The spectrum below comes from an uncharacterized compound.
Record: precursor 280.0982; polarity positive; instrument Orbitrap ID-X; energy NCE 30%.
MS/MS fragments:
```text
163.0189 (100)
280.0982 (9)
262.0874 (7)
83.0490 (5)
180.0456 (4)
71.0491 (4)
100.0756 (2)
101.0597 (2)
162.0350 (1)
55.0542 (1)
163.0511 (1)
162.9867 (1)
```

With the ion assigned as [M+H]+, the free molecule has mass 280.0982 - 1.0073 = 279.0909.
Within 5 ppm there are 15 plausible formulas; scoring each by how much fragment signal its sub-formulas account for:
C6H16ClF2N5O3 -0.2 ppm, 85%
C14H14FNO4 +0.9 ppm, 99%
C10H19ClN3O2P +2.1 ppm, 99%
C8H15FN5O3P +4.5 ppm, 94%
Parsimony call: C14H14FNO4 (+0.9 ppm, RDBE 8) beats C10H19ClN3O2P, which covers the fragments equally but needs more heteroatom kinds.
Can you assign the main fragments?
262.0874 C14H13FNO3+, loss of water (H2O)
180.0456 C9H7FNO2+, loss of C5H8O2
163.0189 C9H4FO2+, loss of C5H11NO2
83.0490 C5H7O+, loss of C9H8FNO3
71.0491 C4H7O+, loss of C10H8FNO3
Correct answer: O=C(NC1(CO)CCOC1)c1cc(F)cc2ccoc12 with formula C14H14FNO4
